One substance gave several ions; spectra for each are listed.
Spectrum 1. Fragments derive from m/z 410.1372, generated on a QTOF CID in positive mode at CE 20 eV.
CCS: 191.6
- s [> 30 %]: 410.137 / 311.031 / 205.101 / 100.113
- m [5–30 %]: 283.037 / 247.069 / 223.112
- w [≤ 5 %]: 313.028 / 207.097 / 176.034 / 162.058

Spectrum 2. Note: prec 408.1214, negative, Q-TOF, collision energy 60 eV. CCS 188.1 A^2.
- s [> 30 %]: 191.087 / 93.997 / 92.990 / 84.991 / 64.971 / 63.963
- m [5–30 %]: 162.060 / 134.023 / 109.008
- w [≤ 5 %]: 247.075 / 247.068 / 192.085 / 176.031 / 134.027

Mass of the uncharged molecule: 409.1299 from 410.1372 as [M+H]+, 409.1287 from 408.1214 as [M-H]-.
FORMULA: C16H22F3N3O4S
FRAGMENTS: from the [M-H]- precursor, 93.997 CH4NO2S-; 92.990 CH3NO2S-; 84.991 CF3O-; 64.971 HO2S-; 63.963 O2S-
SMILES: CC1CCN(S(=O)(=O)N(C)CC(=O)Nc2ccc(OC(F)(F)F)cc2)CC1
